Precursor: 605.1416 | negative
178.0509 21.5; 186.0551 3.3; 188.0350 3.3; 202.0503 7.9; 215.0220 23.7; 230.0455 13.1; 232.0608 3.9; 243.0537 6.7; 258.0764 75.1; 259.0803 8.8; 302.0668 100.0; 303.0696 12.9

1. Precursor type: [2M-H]-
2. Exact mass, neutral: 303.0743
3. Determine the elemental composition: C15H13NO6
4. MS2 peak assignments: 302.0668 C15H12NO6-, 258.0764 C14H12NO4-, 232.0608 C12H10NO4-, 230.0455 C12H8NO4-, 202.0503 C11H8NO3-, 186.0551 C11H8NO2-, 178.0509 C9H8NO3-
5. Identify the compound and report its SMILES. O=C(NCc1ccc(C(=O)O)o1)c1ccc2c(c1)OCCO2
6. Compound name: 5-{[(2,3-dihydro-1,4-benzodioxin-6-yl)formamido]methyl}furan-2-carboxylic acid
7. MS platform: Bruker timsTOF Pro 2
8. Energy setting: stepped 20/40/60 eV
9. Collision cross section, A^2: 248.0
